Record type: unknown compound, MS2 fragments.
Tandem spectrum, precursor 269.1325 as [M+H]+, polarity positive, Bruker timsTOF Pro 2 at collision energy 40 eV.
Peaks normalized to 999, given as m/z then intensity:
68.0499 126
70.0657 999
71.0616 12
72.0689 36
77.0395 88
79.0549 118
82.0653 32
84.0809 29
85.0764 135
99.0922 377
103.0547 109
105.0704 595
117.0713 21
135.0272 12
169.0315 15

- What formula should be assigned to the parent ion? C13H21N2O2S+
- What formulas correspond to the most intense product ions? 105.0704 C8H9+, 99.0922 C5H11N2+, 70.0657 C4H8N+
- Identify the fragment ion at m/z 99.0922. C5H11N2+
- What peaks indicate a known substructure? 77.0395 = phenyl; 70.0657 = pyrrolinium (proline/pyrrolidine immonium)
- What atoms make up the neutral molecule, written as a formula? C13H20N2O2S
- What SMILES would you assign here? CCc1ccccc1S(=O)(=O)N(C)C1CCNC1
